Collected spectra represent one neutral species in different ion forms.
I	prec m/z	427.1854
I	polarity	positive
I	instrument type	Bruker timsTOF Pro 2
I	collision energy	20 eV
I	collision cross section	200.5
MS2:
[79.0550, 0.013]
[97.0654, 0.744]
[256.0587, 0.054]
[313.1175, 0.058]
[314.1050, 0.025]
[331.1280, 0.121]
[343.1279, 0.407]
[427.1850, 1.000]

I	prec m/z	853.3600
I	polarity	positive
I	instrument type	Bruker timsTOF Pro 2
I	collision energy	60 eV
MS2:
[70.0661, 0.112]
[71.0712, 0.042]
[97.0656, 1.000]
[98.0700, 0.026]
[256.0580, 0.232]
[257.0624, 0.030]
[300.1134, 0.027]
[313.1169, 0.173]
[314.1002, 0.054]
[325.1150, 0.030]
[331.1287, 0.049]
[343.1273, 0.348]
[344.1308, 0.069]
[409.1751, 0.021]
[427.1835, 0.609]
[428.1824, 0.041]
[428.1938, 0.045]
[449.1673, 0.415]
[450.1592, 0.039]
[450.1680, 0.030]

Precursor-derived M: 426.1781 from 427.1854 as [M+H]+; 426.1764 from 853.3600 as [2M+H]+.
Formula: C21H25F3N2O4
Fragments: from the [2M+H]+ precursor, 427.1835 C21H26F3N2O4+; 314.1002 C15H15F3NO3+; 256.0580 C12H9F3NO2+; 97.0656 C6H9O+; 70.0661 C4H8N+
Smiles: CC1CN(C(=O)c2cc(N3CCCC3=O)cc(C(F)(F)F)c2)CC2(CCCOC2)O1
Name: 1-(3-{2-methyl-1,8-dioxa-4-azaspiro[5.5]undecane-4-carbonyl}-5-(trifluoromethyl)phenyl)pyrrolidin-2-one
